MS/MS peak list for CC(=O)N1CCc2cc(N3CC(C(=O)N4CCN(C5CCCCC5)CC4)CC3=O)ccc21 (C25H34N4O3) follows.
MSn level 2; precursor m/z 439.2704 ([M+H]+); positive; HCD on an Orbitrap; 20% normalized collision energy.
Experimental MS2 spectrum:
above 30% of base peak at m/z 439.270 [C25H35N4O3+].
5-30% at m/z 251.175 [C14H23N2O2+], 189.102 [C11H13N2O+].
below 5% at m/z 357.191 [C19H25N4O3+], 169.097 [C8H13N2O2+].
